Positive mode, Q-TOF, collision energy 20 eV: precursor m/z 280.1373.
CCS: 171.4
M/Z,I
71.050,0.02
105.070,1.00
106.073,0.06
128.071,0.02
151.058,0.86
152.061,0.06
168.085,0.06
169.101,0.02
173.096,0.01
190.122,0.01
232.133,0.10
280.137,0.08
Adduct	[M+H]+
Formula	C15H21NO2S
Smiles	CSCc1cccc(CNC(=O)CC2CCCO2)c1
